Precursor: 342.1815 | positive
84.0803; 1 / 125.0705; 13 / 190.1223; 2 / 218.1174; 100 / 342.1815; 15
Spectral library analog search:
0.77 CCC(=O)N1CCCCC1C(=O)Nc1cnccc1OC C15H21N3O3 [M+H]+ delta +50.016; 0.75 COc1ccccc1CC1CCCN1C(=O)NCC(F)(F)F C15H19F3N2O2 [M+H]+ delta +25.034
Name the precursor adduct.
[M+H]+
Monoisotopic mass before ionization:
341.1739
Formula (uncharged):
C19H23N3O3
Annotate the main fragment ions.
218.1174 C13H16NO2+; 125.0705 C6H9N2O+
Key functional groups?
amide, benzene ring, piperidine, pyrimidine
Enter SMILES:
Cc1cc(OC2CCCN(C(=O)COc3ccccc3)C2)nc(C)n1
Instrument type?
Orbitrap ID-X
CE:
NCE 15%
